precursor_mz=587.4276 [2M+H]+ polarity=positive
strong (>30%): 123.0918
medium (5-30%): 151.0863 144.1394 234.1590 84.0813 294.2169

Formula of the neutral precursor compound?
C16H27N3O2
Interpreted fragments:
234.1590 C13H20N3O+, 151.0863 C8H11N2O+, 144.1394 C8H18NO+, 123.0918 C7H11N2+, 84.0813 C5H10N+
What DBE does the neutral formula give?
5
Q: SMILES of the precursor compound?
Cc1n[nH]c(C)c1C(C)C(=O)N1CCC(OC(C)C)CC1
Instrument:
Bruker timsTOF Pro 2
Collision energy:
60 eV
Collision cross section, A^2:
254.7
